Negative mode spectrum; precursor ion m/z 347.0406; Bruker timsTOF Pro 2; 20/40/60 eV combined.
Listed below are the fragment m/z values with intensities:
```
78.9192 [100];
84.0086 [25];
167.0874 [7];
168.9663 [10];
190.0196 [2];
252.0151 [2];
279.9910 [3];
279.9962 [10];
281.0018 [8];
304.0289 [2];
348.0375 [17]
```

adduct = [M-H]-
formula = C16H17BrN2O2
smiles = CC(Cc1ccccc1Br)NC(=O)c1conc1C1CC1
name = N-[1-(2-bromophenyl)propan-2-yl]-3-cyclopropyl-1,2-oxazole-4-carboxamide
